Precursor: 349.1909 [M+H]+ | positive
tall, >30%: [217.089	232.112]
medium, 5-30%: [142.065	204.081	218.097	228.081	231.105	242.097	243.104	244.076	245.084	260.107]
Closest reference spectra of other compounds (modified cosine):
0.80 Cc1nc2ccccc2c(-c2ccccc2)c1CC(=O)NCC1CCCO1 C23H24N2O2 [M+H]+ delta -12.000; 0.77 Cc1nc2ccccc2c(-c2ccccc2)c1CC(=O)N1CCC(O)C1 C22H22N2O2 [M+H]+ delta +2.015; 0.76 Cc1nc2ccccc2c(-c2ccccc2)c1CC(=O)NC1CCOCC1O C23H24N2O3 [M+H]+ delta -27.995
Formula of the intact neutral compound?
C22H24N2O2
Top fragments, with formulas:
260.107 C18H14NO+, 232.112 C17H14N+, 228.081 C17H10N+, 218.097 C16H12N+, 217.089 C16H11N+
Please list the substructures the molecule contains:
carboxylic acid; tertiary amine; benzene ring; pyridine; pyrrolidine
Structure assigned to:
Acrivastine
Tentative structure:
Cc1ccc(C(=CCN2CCCC2)c2cccc(C=CC(=O)O)n2)cc1
MS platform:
Orbitrap ID-X
CE:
NCE 60%
